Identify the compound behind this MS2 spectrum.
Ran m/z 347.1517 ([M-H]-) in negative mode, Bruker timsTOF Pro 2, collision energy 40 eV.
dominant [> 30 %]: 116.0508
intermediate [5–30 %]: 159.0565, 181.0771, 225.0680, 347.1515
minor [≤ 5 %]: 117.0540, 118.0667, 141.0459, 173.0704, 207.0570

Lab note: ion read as [M-H]-, so M = 347.1517 + 1.0073 = 348.1590 Da.
Accurate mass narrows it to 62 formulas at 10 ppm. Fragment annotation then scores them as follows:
C20H20N4O2 +1.0 ppm, 93%
C17H21FN4O3 -2.3 ppm, 95%
C10H21FN10OS -4.2 ppm, 95%
C13H17FN10O +5.4 ppm, 94%
Equal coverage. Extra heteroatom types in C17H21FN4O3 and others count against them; C20H20N4O2 stands (+1.0 ppm, RDBE 13).
Peak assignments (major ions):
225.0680 C13H9N2O2-, loss of C7H10N2
181.0771 C12H9N2-, loss of C8H10N2O2
159.0565 C9H7N2O-, loss of C11H12N2O
116.0508 C8H6N-, loss of C12H13N3O2
Cleavage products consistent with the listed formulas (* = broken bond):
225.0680 *C(=O)CC(*)CNC(=O)c1cc2ccccc2[nH]1
159.0565 *NC(=O)c1cc2ccccc2[nH]1
116.0508 *c1cc2ccccc2[nH]1
The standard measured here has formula C20H20N4O2 and structure CN1C(=O)CC(CNC(=O)c2cc3ccccc3[nH]2)C1c1ccncc1.
